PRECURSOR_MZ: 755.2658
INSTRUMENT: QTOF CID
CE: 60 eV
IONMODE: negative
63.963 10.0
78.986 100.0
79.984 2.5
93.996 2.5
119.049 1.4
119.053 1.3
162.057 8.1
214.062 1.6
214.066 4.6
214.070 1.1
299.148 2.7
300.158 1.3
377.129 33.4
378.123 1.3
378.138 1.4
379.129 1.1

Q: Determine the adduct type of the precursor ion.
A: [2M-H]-
Q: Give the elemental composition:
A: C17H22N4O4S
Q: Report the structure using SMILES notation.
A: n1cc2c(n1C)CCN(S(C)(=O)=O)C2C(=O)NCCc1cccc(O)c1
